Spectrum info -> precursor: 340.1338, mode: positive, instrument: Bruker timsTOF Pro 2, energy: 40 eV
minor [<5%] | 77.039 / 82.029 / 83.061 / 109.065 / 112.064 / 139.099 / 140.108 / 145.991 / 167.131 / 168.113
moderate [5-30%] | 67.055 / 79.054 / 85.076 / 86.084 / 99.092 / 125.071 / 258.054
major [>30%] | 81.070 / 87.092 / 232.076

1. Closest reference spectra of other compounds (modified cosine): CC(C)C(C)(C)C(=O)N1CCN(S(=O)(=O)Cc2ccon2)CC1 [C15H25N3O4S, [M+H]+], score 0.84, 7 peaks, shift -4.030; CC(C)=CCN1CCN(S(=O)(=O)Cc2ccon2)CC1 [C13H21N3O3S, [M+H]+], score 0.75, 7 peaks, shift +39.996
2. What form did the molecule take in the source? [M+H]+
3. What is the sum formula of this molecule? C15H21N3O4S
4. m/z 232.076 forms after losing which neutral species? C7H8O
5. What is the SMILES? O=C(CC1C=CCC1)N1CCN(S(=O)(=O)Cc2ccon2)CC1
6. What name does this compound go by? 2-(cyclopent-2-en-1-yl)-1-{4-[(1,2-oxazol-3-yl)methanesulfonyl]piperazin-1-yl}ethan-1-one
